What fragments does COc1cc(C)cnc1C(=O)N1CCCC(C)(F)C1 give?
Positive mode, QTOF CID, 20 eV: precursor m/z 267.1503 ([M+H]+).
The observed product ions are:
| mass | Rel. Int. [%] | ion |
| --- | --- | --- |
| 150.0552 | 100 | C8H8NO2+ |
| 247.1444 | 70 | C14H19N2O2+ |
| 267.1507 | 19 | C14H20FN2O2+ |
| 122.0604 | 17 | C7H8NO+ |
| 92.0499 | 12 | C6H6N+ |
| 179.0819 | 6 | C9H11N2O2+ |
| 168.0662 | 2 |  |
